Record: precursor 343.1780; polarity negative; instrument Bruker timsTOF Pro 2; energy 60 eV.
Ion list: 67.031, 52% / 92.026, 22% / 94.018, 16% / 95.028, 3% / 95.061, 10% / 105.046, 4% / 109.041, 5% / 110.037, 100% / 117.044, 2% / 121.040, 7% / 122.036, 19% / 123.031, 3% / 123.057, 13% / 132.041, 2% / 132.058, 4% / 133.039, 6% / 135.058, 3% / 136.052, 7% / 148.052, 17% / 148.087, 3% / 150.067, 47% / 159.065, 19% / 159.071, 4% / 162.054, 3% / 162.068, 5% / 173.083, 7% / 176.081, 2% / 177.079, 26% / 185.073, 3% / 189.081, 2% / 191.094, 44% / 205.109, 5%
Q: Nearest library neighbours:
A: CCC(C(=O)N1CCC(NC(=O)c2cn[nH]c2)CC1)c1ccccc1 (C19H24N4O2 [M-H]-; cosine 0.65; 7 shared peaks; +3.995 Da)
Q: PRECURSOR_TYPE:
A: [M-H]-
Q: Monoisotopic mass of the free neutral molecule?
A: 344.1848
Q: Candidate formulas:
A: C18H24N4O3 (+1.3 ppm), C15H25FN4O4 (-2.1 ppm), C13H22F2N8O (-9.3 ppm); 44 CHNOPSFCl formulas within 10 ppm
Q: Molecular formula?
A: C18H24N4O3
Q: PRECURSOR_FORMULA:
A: C18H23N4O3-
Q: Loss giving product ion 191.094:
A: C9H12O2
Q: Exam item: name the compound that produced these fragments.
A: N-{[(3S,5R)-4-benzyl-3-(hydroxymethyl)-5-methylmorpholin-3-yl]methyl}-1H-imidazole-2-carboxamide
Q: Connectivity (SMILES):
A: CC1COCC(CO)(CNC(=O)c2ncc[nH]2)N1Cc1ccccc1
